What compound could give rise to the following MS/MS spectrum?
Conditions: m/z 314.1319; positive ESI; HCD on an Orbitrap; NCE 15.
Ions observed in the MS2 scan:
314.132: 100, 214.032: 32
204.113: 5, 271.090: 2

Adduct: [M+H]+
Neutral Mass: 313.1249
Formula: C17H19N3OS
Groups: amide, tertiary amine, benzene ring, pyridine, piperazine
Name: 1-methyl-4-{[2-(phenylsulfanyl)-3-pyridinyl]carbonyl}piperazine
Smiles: CN1CCN(C(=O)c2cccnc2Sc2ccccc2)CC1
